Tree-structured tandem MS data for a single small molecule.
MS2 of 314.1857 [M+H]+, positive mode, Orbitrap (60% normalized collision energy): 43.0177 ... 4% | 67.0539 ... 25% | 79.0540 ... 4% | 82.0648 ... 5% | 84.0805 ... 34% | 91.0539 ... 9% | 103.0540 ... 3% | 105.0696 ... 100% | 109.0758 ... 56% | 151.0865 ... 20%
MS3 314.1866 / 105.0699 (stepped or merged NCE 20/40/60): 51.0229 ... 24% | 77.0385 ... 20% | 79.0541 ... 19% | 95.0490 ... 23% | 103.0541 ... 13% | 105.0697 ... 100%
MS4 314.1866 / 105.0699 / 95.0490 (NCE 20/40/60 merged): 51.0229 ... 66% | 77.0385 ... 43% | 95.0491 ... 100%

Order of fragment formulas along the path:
C18H24N3O2+, minus C10H15N3O2 gives C8H9+
Which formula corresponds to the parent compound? C18H23N3O2. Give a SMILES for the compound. Cc1nc(C2(NC(=O)CC(C)c3ccccc3)CCCC2)no1.
